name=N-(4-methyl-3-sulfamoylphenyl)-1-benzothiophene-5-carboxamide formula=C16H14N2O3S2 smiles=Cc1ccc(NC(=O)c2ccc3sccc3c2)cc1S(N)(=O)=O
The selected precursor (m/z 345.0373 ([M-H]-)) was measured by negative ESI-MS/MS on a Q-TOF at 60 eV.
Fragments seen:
strong (>30%): 77.9659 79.9813 104.0513 133.0116 147.0560 148.0399 168.0118 211.0185
medium (5-30%): 78.9735 103.0421 264.0471 265.0583
CCS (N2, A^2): 183.5
